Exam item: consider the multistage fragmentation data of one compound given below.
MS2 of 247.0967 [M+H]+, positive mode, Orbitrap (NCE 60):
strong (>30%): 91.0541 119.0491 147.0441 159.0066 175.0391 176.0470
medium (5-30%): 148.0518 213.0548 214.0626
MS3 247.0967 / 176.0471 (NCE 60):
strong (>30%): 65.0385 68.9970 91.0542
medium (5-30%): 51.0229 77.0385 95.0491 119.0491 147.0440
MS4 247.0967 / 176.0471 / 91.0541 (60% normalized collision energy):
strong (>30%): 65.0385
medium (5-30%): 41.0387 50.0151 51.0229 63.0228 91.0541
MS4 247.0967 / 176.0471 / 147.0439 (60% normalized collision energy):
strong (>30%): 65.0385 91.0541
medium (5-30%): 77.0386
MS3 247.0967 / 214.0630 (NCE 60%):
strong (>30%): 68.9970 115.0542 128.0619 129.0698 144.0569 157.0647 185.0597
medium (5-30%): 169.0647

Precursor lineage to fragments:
C14H15O4+, minus C4H7O gives C10H8O3+, minus CHO gives C9H7O2+
C14H15O4+, minus CH5O gives C13H10O3+
formula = C14H14O4
class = Furanocoumarins
smiles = CC(C)(O)C1Cc2cc3ccc(=O)oc3cc2O1
name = Marmesin
